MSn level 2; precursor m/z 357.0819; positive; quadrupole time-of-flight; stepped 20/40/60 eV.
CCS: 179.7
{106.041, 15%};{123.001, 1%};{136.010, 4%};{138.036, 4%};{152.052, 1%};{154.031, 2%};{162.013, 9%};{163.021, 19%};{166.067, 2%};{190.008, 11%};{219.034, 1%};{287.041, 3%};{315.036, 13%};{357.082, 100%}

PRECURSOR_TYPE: [M+H]+. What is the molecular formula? C17H13FN4O2S. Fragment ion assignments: 315.036 C14H8FN4O2S+, 138.036 C7H5FNO+. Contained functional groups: amide; benzene ring; thiazole; pyrimidine; aryl fluoride. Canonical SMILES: CC1CN(C(=O)c2cnc(-c3ncccn3)s2)c2cccc(F)c2O1.
